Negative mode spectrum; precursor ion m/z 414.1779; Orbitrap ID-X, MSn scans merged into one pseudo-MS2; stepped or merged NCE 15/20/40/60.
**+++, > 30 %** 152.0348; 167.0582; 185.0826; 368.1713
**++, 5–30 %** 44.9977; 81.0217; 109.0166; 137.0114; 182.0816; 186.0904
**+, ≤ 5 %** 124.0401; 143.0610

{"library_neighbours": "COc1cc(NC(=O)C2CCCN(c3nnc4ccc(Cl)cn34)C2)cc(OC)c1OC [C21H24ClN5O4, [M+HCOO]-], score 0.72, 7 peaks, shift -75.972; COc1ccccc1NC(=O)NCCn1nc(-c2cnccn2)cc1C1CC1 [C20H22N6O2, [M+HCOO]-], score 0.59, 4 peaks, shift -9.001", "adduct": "[M+HCOO]-", "candidate_formulas": "C11H24F5N5O3 (-0.6 ppm), C19H23N5O3 (-1.1 ppm), C19H26ClF2N3 (+3.7 ppm); 26 CHNOPSFCl formulas within 5 ppm", "formula": "C19H23N5O3", "precursor_ion": "C20H24N5O5-", "fragments": "368.1713 C19H22N5O3-; 186.0904 C10H10N4-; 182.0816 C9H12NO3-; 143.0610 C9H7N2-", "class": "Diazanaphthalenes / Benzodiazines", "smiles": "COc1cc(NCc2ccc3nc(N)nc(N)c3c2C)cc(OC)c1OC", "name": "trimetrexate"}
